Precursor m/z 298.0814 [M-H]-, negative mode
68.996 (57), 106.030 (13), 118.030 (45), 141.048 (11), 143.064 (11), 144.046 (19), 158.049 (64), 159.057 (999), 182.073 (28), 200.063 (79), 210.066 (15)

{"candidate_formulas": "C15H16ClF2NO (-0.6 ppm), C13H12F3N3O2 (+1.7 ppm), C9H19Cl2N5O2 (-9.7 ppm); 39 CHNOPSFCl formulas within 10 ppm", "formula": "C13H12F3N3O2", "precursor_ion": "C13H11F3N3O2-", "smiles": "O=C(COc1ccc(-n2cccn2)cc1)NCC(F)(F)F", "name": "2-[4-(1H-pyrazol-1-yl)phenoxy]-N-(2,2,2-trifluoroethyl)acetamide", "instrument": "Bruker timsTOF Pro 2", "collision_energy": "40 eV", "ccs": "167.2"}
